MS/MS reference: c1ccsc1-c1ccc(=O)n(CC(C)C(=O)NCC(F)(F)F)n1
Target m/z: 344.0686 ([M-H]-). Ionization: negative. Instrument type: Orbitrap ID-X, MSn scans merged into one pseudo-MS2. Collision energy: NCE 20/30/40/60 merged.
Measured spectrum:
177.0125 <100> "C8H5N2OS-"; 149.0064 <2>; 94.9961 <13>; 41.0031 <38> "C2HO-"
